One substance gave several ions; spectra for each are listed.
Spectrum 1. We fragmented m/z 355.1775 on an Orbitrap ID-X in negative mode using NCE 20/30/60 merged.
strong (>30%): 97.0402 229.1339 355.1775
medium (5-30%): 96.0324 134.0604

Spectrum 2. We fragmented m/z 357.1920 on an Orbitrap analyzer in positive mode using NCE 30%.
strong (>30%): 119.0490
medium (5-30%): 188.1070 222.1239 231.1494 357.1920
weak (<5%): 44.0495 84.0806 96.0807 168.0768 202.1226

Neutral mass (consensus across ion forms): 356.1848 from 355.1775 as [M-H]-; 356.1847 from 357.1920 as [M+H]+
Formula: C19H24N4O3
Fragments: from the [M-H]- precursor, 229.1339 C14H17N2O-; 134.0604 C8H8NO-; 97.0402 C4H5N2O-; 96.0324 C4H4N2O-
Smiles: Cc1cc(NC(=O)CN2CCC(NC(=O)c3ccccc3C)CC2)no1
